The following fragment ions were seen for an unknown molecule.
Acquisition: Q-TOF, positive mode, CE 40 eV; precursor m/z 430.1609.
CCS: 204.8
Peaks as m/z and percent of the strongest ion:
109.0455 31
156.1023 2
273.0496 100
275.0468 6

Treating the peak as [M+H]+ leaves a neutral of 430.1609 - 1.0073 = 429.1536 Da.
Neutral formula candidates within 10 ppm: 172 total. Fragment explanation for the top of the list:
C17H19F4N7O2 0.0 ppm, 95%
C20H29FNO4PS -0.6 ppm, 100%
C13H29FN7O2PS2 -2.2 ppm, 100%
C22H24FN3O3S +3.2 ppm, 100%
Parsimony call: C22H24FN3O3S (+3.2 ppm, RDBE 12) beats C20H29FNO4PS, which covers the fragments equally but needs more heteroatom kinds.
Going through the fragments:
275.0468 C13H11N2O3S+, loss of C9H14FN
273.0496 C14H10FN2OS+, loss of C8H15NO2
109.0455 C7H6F+, loss of C15H19N3O3S; fluorobenzyl
Bond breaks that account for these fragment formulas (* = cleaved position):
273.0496 *C(=O)c1cc2c(C)nn(Cc3ccc(F)cc3)c2s1
109.0455 *Cc1ccc(F)cc1
Annotation: CCOC(=O)C1CCCN(C(=O)c2cc3c(C)nn(Cc4ccc(F)cc4)c3s2)C1, C22H24FN3O3S
